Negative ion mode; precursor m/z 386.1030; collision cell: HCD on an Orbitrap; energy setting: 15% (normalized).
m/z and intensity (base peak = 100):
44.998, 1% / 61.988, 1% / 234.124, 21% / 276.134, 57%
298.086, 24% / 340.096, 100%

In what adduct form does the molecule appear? [M+HCOO]-. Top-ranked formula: C14H19N3O5S. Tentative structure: CC(=O)OC(C)(C)C(=O)Nc1ccc2c(c1)N(C)S(=O)(=O)N2C.
